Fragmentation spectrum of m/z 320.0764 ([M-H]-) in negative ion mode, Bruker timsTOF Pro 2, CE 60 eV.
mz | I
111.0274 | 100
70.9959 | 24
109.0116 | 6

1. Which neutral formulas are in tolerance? C16H16FNO3S (+0.6 ppm), C9H16FN7OS2 (-1.6 ppm), C10H19Cl2F2N3O2 (+4.5 ppm), C9H19ClF2N3O3P (+5.0 ppm); 64 CHNOPSFCl formulas within 10 ppm
2. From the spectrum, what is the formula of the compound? C16H16FNO3S
3. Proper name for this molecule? 3-[(3,5-dimethylthiophen-2-yl)formamido]-2-(4-fluorophenyl)propanoic acid
4. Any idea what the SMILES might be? Cc1cc(C)c(C(=O)NCC(C(=O)O)c2ccc(F)cc2)s1
